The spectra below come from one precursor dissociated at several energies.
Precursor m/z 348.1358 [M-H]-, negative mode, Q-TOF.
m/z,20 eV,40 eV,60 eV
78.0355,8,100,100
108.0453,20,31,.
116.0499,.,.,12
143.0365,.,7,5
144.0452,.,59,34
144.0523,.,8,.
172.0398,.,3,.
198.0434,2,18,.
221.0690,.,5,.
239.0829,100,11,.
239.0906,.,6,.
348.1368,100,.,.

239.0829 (C14H11N2O2-) dominates at low energy and 78.0355 (C5H4N-) at high energy.
{"fragments": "239.0829 C14H11N2O2-; 198.0434 C11H6N2O2-; 144.0452 C9H6NO-; 116.0499 C8H6N-; 108.0453 C6H6NO-; 78.0355 C5H4N-", "formula": "C20H19N3O3", "smiles": "O=C(c1cccc2ccc(O)nc12)N1CCC(OCc2ccncc2)C1"}
